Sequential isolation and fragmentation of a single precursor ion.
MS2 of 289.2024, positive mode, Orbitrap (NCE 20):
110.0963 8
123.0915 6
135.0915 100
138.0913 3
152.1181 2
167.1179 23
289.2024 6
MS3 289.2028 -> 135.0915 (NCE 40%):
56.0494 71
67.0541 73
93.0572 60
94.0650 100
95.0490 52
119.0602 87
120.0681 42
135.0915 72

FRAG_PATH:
C16H25N4O+ -(C8H14N2O)-> C8H11N2+
{"adduct": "[M+H]+", "formula": "C16H24N4O", "smiles": "Cn1ncc(C2CC2)c1CNC(=O)C1NCC12CCCC2"}
